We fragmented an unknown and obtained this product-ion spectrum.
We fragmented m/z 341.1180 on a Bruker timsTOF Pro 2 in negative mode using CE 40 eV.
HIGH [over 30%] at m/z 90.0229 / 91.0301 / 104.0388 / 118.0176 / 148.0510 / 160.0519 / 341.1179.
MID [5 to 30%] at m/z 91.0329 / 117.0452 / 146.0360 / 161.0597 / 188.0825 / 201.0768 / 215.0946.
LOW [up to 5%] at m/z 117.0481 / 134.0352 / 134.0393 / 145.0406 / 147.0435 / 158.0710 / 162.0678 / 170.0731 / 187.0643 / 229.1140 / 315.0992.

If [M-H]- is correct, the neutral compound is 341.1180 + 1.0073 = 342.1253 Da.
74 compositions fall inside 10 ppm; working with C18H19ClN4O (+1.6 ppm; RDBE 11).
Can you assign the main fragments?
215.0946 C11H11N4O-, loss of C7H7Cl
201.0768 C10H9N4O-, loss of C8H9Cl
188.0825 C10H10N3O-, loss of C8H8ClN
160.0519 C8H6N3O-, loss of C10H12ClN
148.0510 C7H6N3O-, loss of C11H12ClN
146.0360 C7H4N3O-, loss of C11H14ClN
104.0388 C6H4N2-, loss of C12H14ClN2O
91.0301 C5H3N2-, loss of C13H15ClN2O
90.0229 C5H2N2-, loss of C13H16ClN2O
Annotated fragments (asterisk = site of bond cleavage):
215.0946 *N1CCCN(C(=O)c2cc(C#N)c[nH]2)CC1
91.0301 *c1cc(C#N)c[nH]1
90.0229 *c1cc(C#N)c[nH]1
Confirmed: N#Cc1c[nH]c(C(=O)N2CCCN(Cc3ccc(Cl)cc3)CC2)c1 (C18H19ClN4O).
